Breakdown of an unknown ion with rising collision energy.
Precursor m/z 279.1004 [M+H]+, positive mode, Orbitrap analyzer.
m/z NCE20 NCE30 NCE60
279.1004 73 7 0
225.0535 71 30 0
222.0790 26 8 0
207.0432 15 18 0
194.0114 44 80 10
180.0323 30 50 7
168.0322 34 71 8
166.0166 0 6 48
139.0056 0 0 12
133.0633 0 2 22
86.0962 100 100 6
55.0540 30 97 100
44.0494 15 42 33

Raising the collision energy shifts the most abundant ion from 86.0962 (C5H12N+) to 55.0540 (C4H7+).
1. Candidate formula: C13H15ClN4O
2. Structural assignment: CN(CC1CC1)C(=O)Nc1ccc(Cl)c2cn[nH]c12
